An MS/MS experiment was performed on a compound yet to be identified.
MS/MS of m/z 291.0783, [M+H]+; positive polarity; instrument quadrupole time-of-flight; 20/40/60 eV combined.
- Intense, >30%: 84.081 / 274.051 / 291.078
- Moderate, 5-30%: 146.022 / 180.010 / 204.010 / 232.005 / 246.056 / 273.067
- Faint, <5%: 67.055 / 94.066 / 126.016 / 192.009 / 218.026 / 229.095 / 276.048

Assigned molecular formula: C12H13F3N2OS
What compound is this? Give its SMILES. O=C1NCCCCC1Sc1ccc(C(F)(F)F)cn1
